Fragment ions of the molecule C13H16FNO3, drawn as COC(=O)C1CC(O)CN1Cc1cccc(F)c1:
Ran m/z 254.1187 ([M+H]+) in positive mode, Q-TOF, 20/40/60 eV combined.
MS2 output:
strong (>30%): 109.0453 [C7H6F+] 194.0982 [C11H13FNO+]
medium (5-30%): 83.0301 254.1194 [C13H17FNO3+]
weak (<5%): 236.1090 [C13H15FNO2+]
